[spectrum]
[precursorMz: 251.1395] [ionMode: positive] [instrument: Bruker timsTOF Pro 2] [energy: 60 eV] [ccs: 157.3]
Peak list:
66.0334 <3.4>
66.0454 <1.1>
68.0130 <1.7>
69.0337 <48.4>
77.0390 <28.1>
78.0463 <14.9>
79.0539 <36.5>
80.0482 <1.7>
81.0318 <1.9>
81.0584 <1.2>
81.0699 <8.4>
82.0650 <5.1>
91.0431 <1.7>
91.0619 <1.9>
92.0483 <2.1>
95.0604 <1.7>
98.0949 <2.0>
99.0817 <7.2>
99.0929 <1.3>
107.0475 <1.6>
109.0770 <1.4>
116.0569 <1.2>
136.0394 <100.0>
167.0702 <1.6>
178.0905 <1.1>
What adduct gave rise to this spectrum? [M+H]+. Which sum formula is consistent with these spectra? C13H18N2O3. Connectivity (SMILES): CC(NC(=O)c1cc(C2CC2)on1)C1CCCO1.
